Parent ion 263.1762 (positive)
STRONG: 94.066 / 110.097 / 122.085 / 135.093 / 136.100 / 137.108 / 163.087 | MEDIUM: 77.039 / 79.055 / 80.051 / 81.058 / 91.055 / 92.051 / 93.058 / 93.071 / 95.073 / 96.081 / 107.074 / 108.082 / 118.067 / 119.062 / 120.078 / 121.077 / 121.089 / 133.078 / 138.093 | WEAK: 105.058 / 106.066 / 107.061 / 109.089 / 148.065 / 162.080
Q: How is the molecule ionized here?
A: [M+H]+
Q: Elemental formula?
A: C15H22N2O2
Q: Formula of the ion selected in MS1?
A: C15H23N2O2+
Q: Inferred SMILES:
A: Cc1cc(C)c(NC(=O)C2CCCOC2C)c(C)n1
Q: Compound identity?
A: (2S,3S)-2-methyl-N-(2,4,6-trimethylpyridin-3-yl)oxane-3-carboxamide
Q: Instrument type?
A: Bruker timsTOF Pro 2
Q: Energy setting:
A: 60 eV
Q: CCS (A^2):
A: 162.1
